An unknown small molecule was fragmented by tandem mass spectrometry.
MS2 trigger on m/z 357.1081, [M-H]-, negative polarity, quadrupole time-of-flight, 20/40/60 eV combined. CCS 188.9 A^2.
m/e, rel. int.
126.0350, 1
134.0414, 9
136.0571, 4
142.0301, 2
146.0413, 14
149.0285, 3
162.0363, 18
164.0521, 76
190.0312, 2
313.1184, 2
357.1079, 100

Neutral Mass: 358.1151
Formula: C19H19FN2O2S
Rdbe: 11
Name: 7-fluoro-N-(3-methyl-4,5,6,7-tetrahydro-1-benzothiophen-2-yl)-2-oxo-1,2,3,4-tetrahydroquinoline-4-carboxamide
Smiles: Cc1c(NC(=O)C2CC(=O)Nc3cc(F)ccc32)sc2c1CCCC2
